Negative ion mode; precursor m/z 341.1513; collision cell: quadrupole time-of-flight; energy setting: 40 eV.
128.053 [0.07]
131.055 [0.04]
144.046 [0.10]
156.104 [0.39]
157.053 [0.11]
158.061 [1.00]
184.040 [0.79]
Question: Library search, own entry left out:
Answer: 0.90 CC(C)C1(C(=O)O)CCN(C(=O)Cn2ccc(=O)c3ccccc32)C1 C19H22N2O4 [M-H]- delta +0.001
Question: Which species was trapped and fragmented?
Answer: [M-H]-
Question: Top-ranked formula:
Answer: C19H22N2O4
Question: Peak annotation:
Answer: 184.040 C11H6NO2-, 158.061 C10H8NO-, 156.104 C8H14NO2-
Question: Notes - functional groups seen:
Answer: carboxylic acid, amide, benzene ring, pyridine
Question: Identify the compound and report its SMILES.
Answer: O=C(O)CC1CCCN(C(=O)Cn2ccc(=O)c3ccccc32)CC1
